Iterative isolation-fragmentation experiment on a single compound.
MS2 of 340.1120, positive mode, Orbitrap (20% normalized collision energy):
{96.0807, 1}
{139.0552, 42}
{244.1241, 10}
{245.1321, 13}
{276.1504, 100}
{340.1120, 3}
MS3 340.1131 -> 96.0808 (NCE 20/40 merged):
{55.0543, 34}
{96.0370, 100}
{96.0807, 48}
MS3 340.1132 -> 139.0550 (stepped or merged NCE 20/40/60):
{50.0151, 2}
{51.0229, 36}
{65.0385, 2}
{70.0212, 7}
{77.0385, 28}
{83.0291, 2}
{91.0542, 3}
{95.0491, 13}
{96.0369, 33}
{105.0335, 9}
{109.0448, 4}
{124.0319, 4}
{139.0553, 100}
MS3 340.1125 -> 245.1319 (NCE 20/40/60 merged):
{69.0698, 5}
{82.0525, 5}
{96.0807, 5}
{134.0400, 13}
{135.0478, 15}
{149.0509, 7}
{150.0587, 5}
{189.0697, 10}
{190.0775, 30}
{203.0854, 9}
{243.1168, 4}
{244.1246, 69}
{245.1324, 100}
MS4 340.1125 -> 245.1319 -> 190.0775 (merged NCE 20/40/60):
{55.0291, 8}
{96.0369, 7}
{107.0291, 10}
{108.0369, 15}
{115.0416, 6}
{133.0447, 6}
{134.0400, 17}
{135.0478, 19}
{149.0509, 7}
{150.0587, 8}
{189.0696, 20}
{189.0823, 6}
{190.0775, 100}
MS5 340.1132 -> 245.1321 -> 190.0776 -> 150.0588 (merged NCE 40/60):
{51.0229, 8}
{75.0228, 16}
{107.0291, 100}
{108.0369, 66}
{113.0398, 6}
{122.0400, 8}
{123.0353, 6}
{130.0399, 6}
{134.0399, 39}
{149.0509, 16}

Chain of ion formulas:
C15H19FN3O3S+ -(C7H11N3O2S)-> C8H8FO+
Adduct: [M+H]+
Formula: C15H18FN3O3S
Smiles: c12nnc(S(=O)(=O)Cc3ccc(OC)c(F)c3)n1CCCCC2
